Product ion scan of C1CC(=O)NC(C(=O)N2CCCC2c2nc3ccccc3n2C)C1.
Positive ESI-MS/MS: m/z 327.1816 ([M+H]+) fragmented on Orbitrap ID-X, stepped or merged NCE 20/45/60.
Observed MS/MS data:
55.0179, 4 | 70.0651, 18 | 98.0600, 8 | 133.0760, 31 | 157.0760, 2 | 167.1180, 4 | 169.0761, 8 | 170.0839, 23 | 183.0919, 3 | 185.1074, 100 | 202.1338, 6 | 212.1185, 3 | 327.1813, 38
